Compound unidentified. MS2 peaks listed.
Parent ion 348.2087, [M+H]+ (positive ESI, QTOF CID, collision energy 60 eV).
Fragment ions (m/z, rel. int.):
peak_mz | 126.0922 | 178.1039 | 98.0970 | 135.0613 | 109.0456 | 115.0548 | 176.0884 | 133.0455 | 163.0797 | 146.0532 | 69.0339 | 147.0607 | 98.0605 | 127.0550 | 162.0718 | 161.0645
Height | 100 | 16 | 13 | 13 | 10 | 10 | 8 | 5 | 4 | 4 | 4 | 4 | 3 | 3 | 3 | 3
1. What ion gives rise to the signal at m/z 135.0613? C9H8F+
2. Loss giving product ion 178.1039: C8H14N2O2
3. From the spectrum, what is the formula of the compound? C19H26FN3O2
4. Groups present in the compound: amide, lactam, tertiary amine, benzene ring, pyrrolidine, aryl fluoride
5. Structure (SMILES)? c1(C2C(NC(=O)C(CC)N3CCCC3=O)CCN2C)ccc(F)cc1
